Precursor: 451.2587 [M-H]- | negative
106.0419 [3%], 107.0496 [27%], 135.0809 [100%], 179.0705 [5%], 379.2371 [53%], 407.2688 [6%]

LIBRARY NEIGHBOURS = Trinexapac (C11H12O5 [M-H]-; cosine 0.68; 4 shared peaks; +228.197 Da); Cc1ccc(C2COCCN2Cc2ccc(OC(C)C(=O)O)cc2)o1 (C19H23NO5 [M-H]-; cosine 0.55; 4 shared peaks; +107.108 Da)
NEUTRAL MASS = 452.2675
FORMULA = C27H36N2O4
FRAGMENTS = 407.2688 C26H35N2O2-; 379.2371 C24H31N2O2-; 179.0705 C10H11O3-; 135.0809 C9H11O-; 107.0496 C7H7O-
NEUTRAL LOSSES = CO2 (carbon dioxide) to 407.2688
CLASS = Phenylpiperidines
NP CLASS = Terpenoids / Diterpenoids / Abietane diterpenoids
NAME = Repaglinide
SMILES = CCOc1cc(CC(=O)NC(CC(C)C)c2ccccc2N2CCCCC2)ccc1C(=O)O
INSTRUMENT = Orbitrap ID-X
COLLISION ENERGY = NCE 30%
